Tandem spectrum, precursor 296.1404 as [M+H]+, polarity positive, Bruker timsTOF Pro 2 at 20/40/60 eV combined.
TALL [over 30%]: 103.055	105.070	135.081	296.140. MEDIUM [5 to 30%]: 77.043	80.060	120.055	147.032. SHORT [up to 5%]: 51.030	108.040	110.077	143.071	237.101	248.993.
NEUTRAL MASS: 295.1321
PRECURSOR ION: C17H18N3O2+
FRAGMENTS: 135.081 C9H11O+, 105.070 C8H9+, 103.055 C8H7+
FORMULA: C17H17N3O2
RDBE: 11
GROUPS: methoxy; aniline nitrogen; benzene ring; pyrimidine
SMILES: COc1ccccc1CCNc1nc2ccccc2c(=O)[nH]1
